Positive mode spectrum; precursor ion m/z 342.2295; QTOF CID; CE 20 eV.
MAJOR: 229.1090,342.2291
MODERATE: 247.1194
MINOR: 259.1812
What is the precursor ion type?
[M+H]+
What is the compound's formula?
C19H27N5O
MS2 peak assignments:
259.1812 C16H23N2O+; 229.1090 C12H13N4O+
Top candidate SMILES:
Cc1ccc(C(=O)N2CC(C)CC(C)C2)cc1NCc1ncnn1C
Compound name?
5-(3,5-dimethylpiperidine-1-carbonyl)-2-methyl-N-[(1-methyl-1H-1,2,4-triazol-5-yl)methyl]aniline
